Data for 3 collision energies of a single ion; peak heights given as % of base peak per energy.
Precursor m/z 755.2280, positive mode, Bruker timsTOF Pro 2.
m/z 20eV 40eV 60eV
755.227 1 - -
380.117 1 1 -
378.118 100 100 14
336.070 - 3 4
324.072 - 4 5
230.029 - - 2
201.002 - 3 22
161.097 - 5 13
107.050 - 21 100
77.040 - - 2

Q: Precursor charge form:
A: [2M+H]+
Q: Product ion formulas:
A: 201.002 C8H6FO3S+
Q: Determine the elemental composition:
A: C19H20FNO4S
Q: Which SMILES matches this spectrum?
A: CS(=O)(=O)c1ccc(F)c(C(=O)N(Cc2cccc(O)c2)CC2CC2)c1
Q: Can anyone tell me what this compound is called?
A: N-(cyclopropylmethyl)-2-fluoro-N-[(3-hydroxyphenyl)methyl]-5-methanesulfonylbenzamide
